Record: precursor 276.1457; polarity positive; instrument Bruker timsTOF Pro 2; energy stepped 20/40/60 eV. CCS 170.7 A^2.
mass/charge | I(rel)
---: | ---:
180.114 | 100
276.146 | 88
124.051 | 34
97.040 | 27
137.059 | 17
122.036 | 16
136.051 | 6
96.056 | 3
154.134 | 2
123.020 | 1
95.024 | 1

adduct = [M+H]+
formula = C13H17N5O2
smiles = CC(C)Cc1cc(NC(=O)c2ccc(=O)[nH]n2)n(C)n1
name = N-[1-methyl-3-(2-methylpropyl)-1H-pyrazol-5-yl]-6-oxo-1,6-dihydropyridazine-3-carboxamide
